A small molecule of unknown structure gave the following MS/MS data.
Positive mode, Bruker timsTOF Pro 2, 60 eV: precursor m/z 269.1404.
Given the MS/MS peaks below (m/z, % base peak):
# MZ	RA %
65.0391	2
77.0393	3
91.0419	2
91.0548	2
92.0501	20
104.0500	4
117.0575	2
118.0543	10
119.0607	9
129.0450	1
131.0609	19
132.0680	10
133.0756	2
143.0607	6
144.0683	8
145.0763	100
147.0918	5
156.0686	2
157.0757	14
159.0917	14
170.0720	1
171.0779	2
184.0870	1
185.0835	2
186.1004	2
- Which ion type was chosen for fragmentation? [M+H]+
- Candidate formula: C15H16N4O
- Best-matching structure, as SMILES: C(c1noc(C2CC2)n1)n1c(CC)nc2ccccc21
- Give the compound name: 1-[(5-cyclopropyl-1,2,4-oxadiazol-3-yl)methyl]-2-ethyl-1H-1,3-benzodiazole
